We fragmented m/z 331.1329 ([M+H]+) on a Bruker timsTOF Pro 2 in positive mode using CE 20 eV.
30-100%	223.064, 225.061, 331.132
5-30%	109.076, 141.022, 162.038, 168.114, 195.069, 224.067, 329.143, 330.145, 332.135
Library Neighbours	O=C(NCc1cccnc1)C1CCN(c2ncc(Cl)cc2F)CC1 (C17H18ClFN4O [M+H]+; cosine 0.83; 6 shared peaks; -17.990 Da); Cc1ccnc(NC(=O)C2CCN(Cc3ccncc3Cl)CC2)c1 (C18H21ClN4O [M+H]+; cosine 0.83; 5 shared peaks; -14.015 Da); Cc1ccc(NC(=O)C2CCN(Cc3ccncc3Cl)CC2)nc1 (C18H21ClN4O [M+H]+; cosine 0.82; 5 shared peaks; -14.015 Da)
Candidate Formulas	C14H22N2O5S (+2.1 ppm), C17H19ClN4O (+2.7 ppm), C10H13F3N10 (-6.2 ppm); 63 CHNOPSFCl formulas within 10 ppm
Formula	C17H19ClN4O
Smiles	c1c(C)ccnc1NC(=O)C1CCN(c2ncccc2Cl)CC1
